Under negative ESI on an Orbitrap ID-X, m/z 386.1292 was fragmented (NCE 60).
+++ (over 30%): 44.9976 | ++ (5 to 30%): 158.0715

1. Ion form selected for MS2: [M+HCOO]-
2. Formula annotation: C17H19N5OS
3. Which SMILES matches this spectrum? Cc1cc(-c2cccnc2)nn1CCNC(=O)NCc1cccs1
